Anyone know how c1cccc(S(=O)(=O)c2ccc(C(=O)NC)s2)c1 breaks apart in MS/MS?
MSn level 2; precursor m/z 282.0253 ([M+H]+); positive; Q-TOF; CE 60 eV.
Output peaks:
strong (>30%): 77.040 [C6H5+] 97.011 [C5H5S+]
medium (5-30%): 80.051 81.988 [C4H2S+] 84.005 86.006 86.990 110.991 [C5H3OS+] 125.005 [C6H5OS+]
weak (<5%): 82.996 [C4H3S+]
CCS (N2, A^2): 165.5
